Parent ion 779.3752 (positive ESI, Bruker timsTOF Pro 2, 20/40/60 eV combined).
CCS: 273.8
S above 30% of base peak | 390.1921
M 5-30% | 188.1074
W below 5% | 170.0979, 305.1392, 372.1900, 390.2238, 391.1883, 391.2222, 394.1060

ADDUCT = [2M+H]+
FORMULA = C22H23N5O2
SMILES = O=C(Cn1cnc(-c2ccccc2)n1)NC(CN1CCCC1=O)c1ccccc1
